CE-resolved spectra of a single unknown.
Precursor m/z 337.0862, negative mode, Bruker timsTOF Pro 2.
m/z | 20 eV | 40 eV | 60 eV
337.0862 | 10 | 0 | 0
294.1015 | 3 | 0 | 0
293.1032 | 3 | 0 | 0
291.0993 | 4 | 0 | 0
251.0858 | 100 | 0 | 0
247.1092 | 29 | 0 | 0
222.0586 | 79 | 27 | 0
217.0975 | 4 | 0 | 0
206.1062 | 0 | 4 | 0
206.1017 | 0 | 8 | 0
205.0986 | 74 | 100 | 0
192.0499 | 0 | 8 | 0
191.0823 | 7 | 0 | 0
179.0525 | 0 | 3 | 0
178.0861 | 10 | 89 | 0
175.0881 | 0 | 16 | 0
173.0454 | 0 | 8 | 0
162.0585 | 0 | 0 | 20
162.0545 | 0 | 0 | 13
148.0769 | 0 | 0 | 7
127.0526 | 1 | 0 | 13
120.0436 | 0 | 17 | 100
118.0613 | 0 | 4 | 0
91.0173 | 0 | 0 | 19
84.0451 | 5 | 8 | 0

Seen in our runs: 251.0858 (C12H15N2O2S-) tops the low-energy scan, 120.0436 (C7H6NO-) tops the high-energy scan.
ADDUCT	[M-H]-
FRAGMENTS	251.0858 C12H15N2O2S-, 247.1092 C13H15N2O3-, 222.0586 C11H12NO2S-, 205.0986 C11H13N2O2-, 178.0861 C10H12NO2-, 162.0545 C9H8NO2-, 127.0526 C5H7N2O2-, 120.0436 C7H6NO-
FORMULA	C15H18N2O5S
SMILES	COc1ccc(CNC(=O)C2CSCN2C(C)=O)cc1C(=O)O
